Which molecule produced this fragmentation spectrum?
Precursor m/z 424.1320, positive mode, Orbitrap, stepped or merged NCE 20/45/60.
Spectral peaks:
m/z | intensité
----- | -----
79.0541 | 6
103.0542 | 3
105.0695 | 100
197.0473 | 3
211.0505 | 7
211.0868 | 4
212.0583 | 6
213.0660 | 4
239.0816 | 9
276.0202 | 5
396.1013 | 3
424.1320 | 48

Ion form [M+H]+; neutral M computed as 424.1320 - 1.0073 = 423.1247.
Mass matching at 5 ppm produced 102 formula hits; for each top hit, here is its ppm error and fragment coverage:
C14H17N9O7 -0.9 ppm, 100%
C22H21N3O4S -1.3 ppm, 100%
C20H15F2N7O2 -1.9 ppm, 100%
C22H21N3O4S and C14H17N9O7 explain the fragments about equally well. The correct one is C22H21N3O4S (-1.3 ppm, RDBE 14).
Main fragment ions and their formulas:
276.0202 C12H8N2O4S+, loss of C10H14N
239.0816 C14H11N2O2+, loss of C8H11NO2S
213.0660 C12H9N2O2+, loss of C10H13NO2S
212.0583 C12H8N2O2+, loss of C10H14NO2S
211.0868 C13H11N2O+, loss of C9H11NO3S
211.0505 C12H7N2O2+, loss of C10H15NO2S
197.0473 C12H7NO2+, loss of C10H15N2O2S
105.0695 C8H9+, loss of C14H13N3O4S
79.0541 C6H7+, loss of C16H15N3O4S
Compound: CCN1C(=O)c2cc(S(=O)(=O)NCc3cccc(C)c3)ccc2Oc2cccnc21; Formula: C22H21N3O4S
